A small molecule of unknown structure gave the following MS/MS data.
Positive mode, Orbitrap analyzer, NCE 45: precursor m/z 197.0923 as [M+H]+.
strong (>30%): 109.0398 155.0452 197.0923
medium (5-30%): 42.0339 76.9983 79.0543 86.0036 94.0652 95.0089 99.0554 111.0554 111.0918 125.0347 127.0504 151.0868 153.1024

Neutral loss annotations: CO2 (carbon dioxide) to 153.1024, CH2O2 (formic acid (or H2O + CO)) to 151.0868. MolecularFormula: C9H12N2O3. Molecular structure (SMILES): Cn1c(C(=O)O)c2n(c1=O)CCCC2.
